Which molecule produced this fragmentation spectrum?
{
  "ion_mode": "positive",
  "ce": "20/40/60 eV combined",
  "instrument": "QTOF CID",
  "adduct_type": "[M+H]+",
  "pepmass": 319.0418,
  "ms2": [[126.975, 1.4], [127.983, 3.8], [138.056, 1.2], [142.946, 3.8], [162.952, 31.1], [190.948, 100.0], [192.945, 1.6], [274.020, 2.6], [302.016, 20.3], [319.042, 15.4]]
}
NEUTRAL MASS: 318.0338
PRECURSOR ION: C13H14Cl2FN2O2+
FRAGMENTS: 302.016 C13H11Cl2FNO2+, 190.948 C7H2Cl2FO+, 162.952 C6H2Cl2F+, 127.983 C6H2ClF+
NEUTRAL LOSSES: H3N (ammonia) to 302.016
FORMULA: C13H13Cl2FN2O2
RDBE: 7
GROUPS: amide; benzene ring; pyrrolidine; aryl fluoride; aryl chloride
SMILES: CC1CN(C(=O)c2cc(F)c(Cl)cc2Cl)CC1C(N)=O
